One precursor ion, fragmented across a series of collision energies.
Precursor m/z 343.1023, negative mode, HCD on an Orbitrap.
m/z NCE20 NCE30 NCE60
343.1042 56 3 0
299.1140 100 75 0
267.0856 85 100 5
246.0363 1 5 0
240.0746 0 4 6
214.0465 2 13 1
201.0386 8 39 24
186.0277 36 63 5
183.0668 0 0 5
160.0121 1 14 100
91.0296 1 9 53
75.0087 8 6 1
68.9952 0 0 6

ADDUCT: [M-H]-
FRAGMENTS: 299.1140 C13H14F3N4O-; 267.0856 C12H10F3N4-; 201.0386 C7H4F3N4-; 186.0277 C7H3F3N3-
FORMULA: C14H15F3N4O3
SMILES: COCC1(C(=O)O)CCN(c2nccn3nc(C(F)(F)F)cc23)C1
NAME: 3-(methoxymethyl)-1-[2-(trifluoromethyl)pyrazolo[1,5-a]pyrazin-4-yl]pyrrolidine-3-carboxylic acid
